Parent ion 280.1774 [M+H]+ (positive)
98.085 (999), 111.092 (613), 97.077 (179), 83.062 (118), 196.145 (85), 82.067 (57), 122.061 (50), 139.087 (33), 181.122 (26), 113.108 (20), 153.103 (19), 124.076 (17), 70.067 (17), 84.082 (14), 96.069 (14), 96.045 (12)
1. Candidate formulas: C13H21N5O2 (+2.1 ppm), C11H26N3O3P (-3.8 ppm), C12H26ClN3O2 (-4.4 ppm); 8 CHNOPSFCl formulas within 10 ppm
2. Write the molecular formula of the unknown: C13H21N5O2
3. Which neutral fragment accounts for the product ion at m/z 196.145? C3H4N2O
4. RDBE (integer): 6
5. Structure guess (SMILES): C=CCNC(=O)CN1CCN(Cc2nnc(C)o2)CC1
6. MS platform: Bruker timsTOF Pro 2
7. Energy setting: 40 eV
8. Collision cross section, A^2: 169.5
